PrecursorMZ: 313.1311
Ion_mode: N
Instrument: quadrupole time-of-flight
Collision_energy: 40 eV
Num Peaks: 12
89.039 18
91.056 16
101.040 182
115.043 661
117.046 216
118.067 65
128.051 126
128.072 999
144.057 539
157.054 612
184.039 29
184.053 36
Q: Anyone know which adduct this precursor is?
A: [M-H]-
Q: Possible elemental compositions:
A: C16H18N4O3 (+1.5 ppm), C10H23ClN4O5 (+8.5 ppm), C14H17F3N4O (+9.3 ppm); 40 CHNOPSFCl formulas within 10 ppm
Q: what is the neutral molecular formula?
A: C16H18N4O3
Q: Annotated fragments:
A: 184.053 C10H6N3O-, 144.057 C8H6N3-, 128.072 C6H10NO2-
Q: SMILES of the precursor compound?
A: O=C(O)C1CCCCN1C(=O)Cn1cc(-c2ccccc2)nn1
Q: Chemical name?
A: 1-[2-(4-phenyl-1H-1,2,3-triazol-1-yl)acetyl]piperidine-2-carboxylic acid
